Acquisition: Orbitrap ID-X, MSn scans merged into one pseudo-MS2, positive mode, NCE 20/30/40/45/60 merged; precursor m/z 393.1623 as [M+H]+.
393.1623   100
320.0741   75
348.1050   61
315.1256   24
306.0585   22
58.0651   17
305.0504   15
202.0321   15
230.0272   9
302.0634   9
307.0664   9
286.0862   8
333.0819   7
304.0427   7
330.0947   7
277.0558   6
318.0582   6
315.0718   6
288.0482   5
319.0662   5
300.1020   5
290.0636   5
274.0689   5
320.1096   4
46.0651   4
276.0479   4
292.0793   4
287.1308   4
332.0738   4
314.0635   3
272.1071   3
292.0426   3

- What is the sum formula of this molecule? C23H24N2O2S
- Output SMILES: Cc1cc(O)c(-c2ccc(C(C)CN(C)C)cc2)c2c1[nH]c(=O)c1sccc12
